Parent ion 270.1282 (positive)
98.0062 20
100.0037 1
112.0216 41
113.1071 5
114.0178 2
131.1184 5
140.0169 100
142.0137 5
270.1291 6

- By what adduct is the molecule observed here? [M+H]+
- Deduce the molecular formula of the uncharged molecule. C12H19N3O2S
- Suggested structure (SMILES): O=C(CCc1nccs1)N1CCN(CCO)CC1
- Instrument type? Bruker timsTOF Pro 2
- Which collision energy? 20/40/60 eV combined
- CCS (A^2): 163.1
